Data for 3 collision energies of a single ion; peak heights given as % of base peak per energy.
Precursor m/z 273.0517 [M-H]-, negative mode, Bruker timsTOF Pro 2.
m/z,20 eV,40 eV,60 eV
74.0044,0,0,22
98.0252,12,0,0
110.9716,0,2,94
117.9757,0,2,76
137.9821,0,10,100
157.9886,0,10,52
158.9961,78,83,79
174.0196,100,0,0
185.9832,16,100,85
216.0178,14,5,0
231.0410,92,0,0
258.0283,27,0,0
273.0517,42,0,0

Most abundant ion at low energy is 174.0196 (C7H6F2NS-); at high energy it is 137.9821 (C6HFNS-).
Which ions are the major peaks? 258.0283 C10H8F2N2O2S-, 231.0410 C9H9F2N2OS-, 216.0178 C8H6F2N2OS-, 185.9832 C7H2F2NOS-, 174.0196 C7H6F2NS-, 158.9961 C6H3F2NS-, 157.9886 C6H2F2NS-, 137.9821 C6HFNS-
Which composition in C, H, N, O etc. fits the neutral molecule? C11H12F2N2O2S
Predicted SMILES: CSc1c(F)cc(NC(=O)CNC(C)=O)cc1F
